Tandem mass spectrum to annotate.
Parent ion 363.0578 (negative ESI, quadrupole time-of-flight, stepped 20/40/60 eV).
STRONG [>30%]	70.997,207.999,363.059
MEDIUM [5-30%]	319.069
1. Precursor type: [M-H]-
2. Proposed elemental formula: C17H17ClN2O3S
3. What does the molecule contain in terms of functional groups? carboxylic acid; amide; benzene ring; piperidine; thiazole; aryl chloride
4. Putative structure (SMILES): Cc1nc(-c2ccc(Cl)cc2)sc1C(=O)N1CCCC(C(=O)O)C1
